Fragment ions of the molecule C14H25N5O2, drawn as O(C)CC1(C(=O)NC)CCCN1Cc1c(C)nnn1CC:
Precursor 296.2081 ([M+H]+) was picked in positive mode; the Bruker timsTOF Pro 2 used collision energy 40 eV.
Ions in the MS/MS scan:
30-100%: 114.092 [C6H12NO+]
5-30%: 153.103 [C8H13N2O+] 124.088 [C6H10N3+] 112.087 [C5H10N3+] 96.056 [C4H6N3+] 82.066 [C5H8N+]
0-5%: 110.061 [C6H8NO+] 85.065 [C5H9O+] 84.056 [C3H6N3+]
